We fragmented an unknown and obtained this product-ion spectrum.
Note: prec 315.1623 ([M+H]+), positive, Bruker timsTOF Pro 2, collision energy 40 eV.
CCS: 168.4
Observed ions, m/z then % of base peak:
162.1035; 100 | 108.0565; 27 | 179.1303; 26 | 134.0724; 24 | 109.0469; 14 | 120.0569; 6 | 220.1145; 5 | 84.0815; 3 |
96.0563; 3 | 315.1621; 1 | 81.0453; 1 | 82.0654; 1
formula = C17H19FN4O
name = 2-(3-fluorophenyl)-N-[1-(pyridazin-3-yl)piperidin-3-yl]acetamide
smiles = O=C(Cc1cccc(F)c1)NC1CCCN(c2cccnn2)C1
